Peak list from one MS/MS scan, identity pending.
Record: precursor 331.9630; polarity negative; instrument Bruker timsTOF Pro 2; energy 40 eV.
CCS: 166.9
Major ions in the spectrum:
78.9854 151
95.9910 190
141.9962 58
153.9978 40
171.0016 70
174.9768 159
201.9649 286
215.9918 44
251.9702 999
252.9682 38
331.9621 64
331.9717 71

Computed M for [M-H]-: 331.9630 + 1.0073 = 332.9703
Of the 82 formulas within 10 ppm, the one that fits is C12H9ClFNO3S2 (+1.9 ppm, RDBE 8).
Explained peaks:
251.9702 C11H4ClFNOS-, loss of CH4O2S
215.9918 C11H3FNOS-, loss of CH5ClO2S
201.9649 C6H4NO3S2-, loss of C6H4ClF
95.9910 C4H2NS-, loss of C8H6ClFO3S
78.9854 CH3O2S-, loss of C11H5ClFNOS
Verdict: CS(=O)(=O)c1ccsc1NC(=O)c1ccc(F)cc1Cl (formula C12H9ClFNO3S2).
Other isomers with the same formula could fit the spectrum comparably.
